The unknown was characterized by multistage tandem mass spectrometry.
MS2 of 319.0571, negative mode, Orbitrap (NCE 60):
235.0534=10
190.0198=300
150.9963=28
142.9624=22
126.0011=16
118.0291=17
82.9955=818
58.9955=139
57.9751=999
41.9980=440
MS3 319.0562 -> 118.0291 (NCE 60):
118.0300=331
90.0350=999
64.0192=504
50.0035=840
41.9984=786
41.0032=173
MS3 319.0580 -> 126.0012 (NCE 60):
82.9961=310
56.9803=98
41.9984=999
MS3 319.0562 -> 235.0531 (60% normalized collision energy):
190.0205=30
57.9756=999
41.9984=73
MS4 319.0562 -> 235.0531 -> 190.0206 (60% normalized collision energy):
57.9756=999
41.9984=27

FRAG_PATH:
C15H15N2O2S2- -(C10H11NOS)-> C5H4NOS-
C15H15N2O2S2- -(C4H4S)-> C11H11N2O2S- -(C2H5O)-> C9H6N2OS-
{"adduct": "[M-H]-", "formula": "C15H16N2O2S2", "smiles": "O=C(NC(=S)N(CCO)Cc1ccccc1)c1cccs1"}
